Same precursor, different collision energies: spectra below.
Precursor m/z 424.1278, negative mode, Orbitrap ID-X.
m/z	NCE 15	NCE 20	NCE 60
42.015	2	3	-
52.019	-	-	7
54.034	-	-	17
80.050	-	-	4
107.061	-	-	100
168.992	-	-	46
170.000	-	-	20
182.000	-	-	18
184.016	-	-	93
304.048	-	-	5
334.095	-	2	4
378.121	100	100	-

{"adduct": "[M+HCOO]-", "formula": "C18H22ClN3O4", "smiles": "COc1cc(CNC(=O)c2n[nH]c3c2CC(C)OC3C)cc(Cl)c1OC"}
